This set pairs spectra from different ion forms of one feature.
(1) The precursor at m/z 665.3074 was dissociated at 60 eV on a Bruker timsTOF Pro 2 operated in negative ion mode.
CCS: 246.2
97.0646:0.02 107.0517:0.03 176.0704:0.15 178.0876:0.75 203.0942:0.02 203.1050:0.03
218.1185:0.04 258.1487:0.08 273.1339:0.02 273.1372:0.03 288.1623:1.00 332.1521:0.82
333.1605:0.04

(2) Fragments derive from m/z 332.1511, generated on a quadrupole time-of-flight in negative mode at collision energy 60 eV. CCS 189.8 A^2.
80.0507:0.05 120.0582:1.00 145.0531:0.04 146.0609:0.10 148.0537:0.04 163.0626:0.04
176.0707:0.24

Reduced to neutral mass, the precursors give 333.1573 from 665.3074 as [2M-H]-, 333.1584 from 332.1511 as [M-H]-.
Question: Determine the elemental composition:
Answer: C18H23NO5
Question: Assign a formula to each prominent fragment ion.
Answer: from the [M-H]- precursor, 176.0707 C10H10NO2-, 148.0537 C9H8O2-, 146.0609 C9H8NO-, 120.0582 C8H8O-, 80.0507 C5H6N-
Question: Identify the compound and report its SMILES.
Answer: COc1c(C)cc(C(=O)N2CC3COCCC3(C(=O)O)C2)cc1C
Question: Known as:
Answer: (3aS,7aS)-2-(4-methoxy-3,5-dimethylbenzoyl)-octahydropyrano[3,4-c]pyrrole-7a-carboxylic acid
